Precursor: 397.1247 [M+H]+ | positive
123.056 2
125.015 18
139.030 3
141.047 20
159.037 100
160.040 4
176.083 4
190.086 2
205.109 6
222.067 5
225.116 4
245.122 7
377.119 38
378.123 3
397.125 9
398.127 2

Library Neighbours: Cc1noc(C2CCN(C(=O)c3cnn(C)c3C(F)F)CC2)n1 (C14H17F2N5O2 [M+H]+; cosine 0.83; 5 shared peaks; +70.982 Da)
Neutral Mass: 396.1165
Candidate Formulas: C19H23ClFN2O2P (+1.1 ppm), C18H19ClF2N4O2 (+2.4 ppm), C19H22FO6P (+9.1 ppm); 177 CHNOPSFCl formulas within 10 ppm
Formula: C18H19ClF2N4O2
Rdbe: 10
Groups: amide, benzene ring, piperazine, pyrazole, aryl chloride
Smiles: Cn1cc(C(=O)N2CCN(C(=O)Cc3ccc(Cl)cc3)CC2)c(C(F)F)n1
Name: 2-(4-chlorophenyl)-1-{4-[3-(difluoromethyl)-1-methyl-1H-pyrazole-4-carbonyl]piperazin-1-yl}ethan-1-one
Instrument: Bruker timsTOF Pro 2
Collision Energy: 20/40/60 eV combined
Ccs: 186.7
